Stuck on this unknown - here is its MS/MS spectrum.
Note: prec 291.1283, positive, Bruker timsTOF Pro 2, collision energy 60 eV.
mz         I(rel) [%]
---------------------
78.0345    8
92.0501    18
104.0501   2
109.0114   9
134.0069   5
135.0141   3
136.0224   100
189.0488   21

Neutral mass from [M+H]+: 291.1283 - 1.0073 = 290.1210 Da.
29 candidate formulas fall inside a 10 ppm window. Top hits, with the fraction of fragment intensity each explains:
C11H19FN4O2S -0.9 ppm, 85%
C6H20ClFN8S +2.1 ppm, 61%
C12H23N2O2PS -2.6 ppm, 85%
C14H18N4OS +3.1 ppm, 100%
C11H16F2N4O3 +6.8 ppm, 92%
Formula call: C14H18N4OS | +3.1 ppm | RDBE 8
With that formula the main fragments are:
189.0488 C10H9N2S+, loss of C4H10N2O
78.0345 C5H4N+, loss of C9H15N3OS
Fragments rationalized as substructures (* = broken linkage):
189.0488 *CCc1nc(-c2ccccn2)cs1
78.0345 *c1ccccn1
Identified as 2-(dimethylamino)-N-{2-[4-(pyridin-2-yl)-1,3-thiazol-2-yl]ethyl}acetamide (C14H18N4OS); SMILES: CN(C)CC(=O)NCCc1nc(-c2ccccn2)cs1
Some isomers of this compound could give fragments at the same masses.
